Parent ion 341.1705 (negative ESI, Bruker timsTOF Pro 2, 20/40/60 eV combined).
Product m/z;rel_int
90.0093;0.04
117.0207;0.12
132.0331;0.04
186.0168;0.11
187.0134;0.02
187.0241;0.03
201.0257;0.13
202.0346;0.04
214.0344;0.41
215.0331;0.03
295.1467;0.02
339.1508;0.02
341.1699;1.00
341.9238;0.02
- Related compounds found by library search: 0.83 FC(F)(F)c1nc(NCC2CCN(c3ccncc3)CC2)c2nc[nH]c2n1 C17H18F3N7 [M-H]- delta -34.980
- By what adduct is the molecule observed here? [M-H]-
- Neutral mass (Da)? 342.1780
- Molecular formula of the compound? C15H21F3N6
- Please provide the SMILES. CCC1CCCCN1CCNc1nc(C(F)(F)F)nc2[nH]cnc12
